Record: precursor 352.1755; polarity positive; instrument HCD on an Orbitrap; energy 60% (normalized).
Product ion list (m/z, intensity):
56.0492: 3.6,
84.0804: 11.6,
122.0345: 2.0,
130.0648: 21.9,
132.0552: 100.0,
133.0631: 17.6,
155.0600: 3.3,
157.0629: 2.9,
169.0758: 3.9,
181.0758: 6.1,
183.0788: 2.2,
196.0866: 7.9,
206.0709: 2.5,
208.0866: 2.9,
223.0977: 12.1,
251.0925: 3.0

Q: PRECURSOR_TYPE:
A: [M+H]+
Q: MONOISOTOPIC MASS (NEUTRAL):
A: 351.1695
Q: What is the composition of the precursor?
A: C19H22N5O2+
Q: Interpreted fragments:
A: 223.0977 C13H11N4+, 181.0758 C12H9N2+, 169.0758 C11H9N2+, 133.0631 C7H7N3+, 132.0552 C7H6N3+, 130.0648 C9H8N+, 84.0804 C5H10N+, 56.0492 C3H6N+
Q: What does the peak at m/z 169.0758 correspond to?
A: C11H9N2+
Q: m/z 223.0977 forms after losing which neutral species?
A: C6H11NO2
Q: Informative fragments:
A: 84.0804 = tetrahydropyridinium (piperidine type)
Q: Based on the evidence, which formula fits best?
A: C19H21N5O2
Q: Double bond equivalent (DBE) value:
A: 12
Q: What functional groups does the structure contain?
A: amide, alcohol, aniline nitrogen, benzene ring, piperidine, pyrazole, pyrimidine
Q: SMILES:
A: O=C(c1cccc(NCc2cnc3ccnn3c2)c1)N1CCCC(O)C1
